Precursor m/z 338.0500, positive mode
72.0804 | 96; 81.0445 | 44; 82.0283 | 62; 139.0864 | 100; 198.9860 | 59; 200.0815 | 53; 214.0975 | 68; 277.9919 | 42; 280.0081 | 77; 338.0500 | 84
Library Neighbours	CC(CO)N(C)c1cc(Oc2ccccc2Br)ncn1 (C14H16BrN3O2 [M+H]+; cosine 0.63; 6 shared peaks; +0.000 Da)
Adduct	[M+H]+
Formula	C14H16BrN3O2
Smiles	CC(O)CN(C)c1cc(Oc2ccccc2Br)ncn1
Instrument	Orbitrap ID-X
Collision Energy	NCE 45%
